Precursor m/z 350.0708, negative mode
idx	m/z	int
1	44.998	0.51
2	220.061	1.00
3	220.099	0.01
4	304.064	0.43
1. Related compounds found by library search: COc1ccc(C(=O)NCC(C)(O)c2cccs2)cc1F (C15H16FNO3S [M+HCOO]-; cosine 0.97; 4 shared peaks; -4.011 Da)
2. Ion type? [M+HCOO]-
3. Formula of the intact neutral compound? C15H15NO4S
4. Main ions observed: 304.064 C15H14NO4S-; 220.061 C11H10NO4-; 44.998 CHO2-
5. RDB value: 9
6. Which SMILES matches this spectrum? CC(O)(CNC(=O)c1ccc2c(c1)OCO2)c1cccs1
7. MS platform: Orbitrap ID-X
8. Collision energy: NCE 20%
